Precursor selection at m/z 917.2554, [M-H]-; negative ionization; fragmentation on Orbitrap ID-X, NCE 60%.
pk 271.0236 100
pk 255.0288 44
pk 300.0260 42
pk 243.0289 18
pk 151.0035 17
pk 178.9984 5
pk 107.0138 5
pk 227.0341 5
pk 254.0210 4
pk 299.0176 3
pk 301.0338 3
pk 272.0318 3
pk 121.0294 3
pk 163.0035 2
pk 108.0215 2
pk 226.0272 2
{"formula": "C39H50O25", "precursor_ion": "C39H49O25-", "fragments": "300.0260 C15H8O7-, 271.0236 C14H7O6-, 255.0288 C14H7O5-, 151.0035 C7H3O4-, 107.0138 C6H3O2-", "diagnostic_ions": "151.0035 = flavonoid A-ring RDA ion (1,3A-)", "np_class": "Shikimates and Phenylpropanoids / Flavonoids / Flavonols", "smiles": "CC1OC(OCC2OC(Oc3c(-c4ccc(O)c(O)c4)oc4cc(O)cc(O)c4c3=O)C(OC3OC(C)C(O)C(OC4OC(CO)C(O)C(O)C4O)C3O)C(O)C2O)C(O)C(O)C1O", "reported_from": "Monteverdia aquifolia"}
